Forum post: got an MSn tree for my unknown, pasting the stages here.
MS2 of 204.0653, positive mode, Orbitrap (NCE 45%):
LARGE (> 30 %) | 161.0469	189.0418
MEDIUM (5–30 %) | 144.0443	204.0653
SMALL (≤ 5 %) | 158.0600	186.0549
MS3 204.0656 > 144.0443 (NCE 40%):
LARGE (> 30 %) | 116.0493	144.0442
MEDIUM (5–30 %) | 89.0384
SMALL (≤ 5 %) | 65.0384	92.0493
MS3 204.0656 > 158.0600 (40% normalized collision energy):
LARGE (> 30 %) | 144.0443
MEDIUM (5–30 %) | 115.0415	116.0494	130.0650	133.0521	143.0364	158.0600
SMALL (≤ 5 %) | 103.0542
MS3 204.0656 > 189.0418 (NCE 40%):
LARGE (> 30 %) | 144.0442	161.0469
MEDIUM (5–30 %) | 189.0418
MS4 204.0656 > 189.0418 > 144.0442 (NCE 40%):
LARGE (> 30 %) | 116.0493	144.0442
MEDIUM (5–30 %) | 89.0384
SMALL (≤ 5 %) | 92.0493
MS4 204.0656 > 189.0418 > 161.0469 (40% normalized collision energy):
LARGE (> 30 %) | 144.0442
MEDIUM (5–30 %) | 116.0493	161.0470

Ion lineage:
C11H10NO3+ -(C2H4O2)-> C9H6NO+
C11H10NO3+ -(CH2O2)-> C10H8NO+
C11H10NO3+ -(CH3)-> C10H7NO3+ -(CHO2)-> C9H6NO+
C11H10NO3+ -(CH3)-> C10H7NO3+ -(CO)-> C9H7NO2+
ADDUCT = [M+H]+
FORMULA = C11H9NO3
SMILES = COc1ccc(C(=O)O)c2cnccc12
